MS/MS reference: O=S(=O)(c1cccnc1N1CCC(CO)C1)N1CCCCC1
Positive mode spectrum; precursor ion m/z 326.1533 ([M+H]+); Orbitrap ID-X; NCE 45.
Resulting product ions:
126.025 27 C5H6N2S+
165.025 39
165.049 87 C8H9N2S+
166.033 37
175.033 100 C9H7N2S+
177.049 29 C9H9N2S+
193.044 25 C9H9N2OS+
211.055 38 C9H11N2O2S+
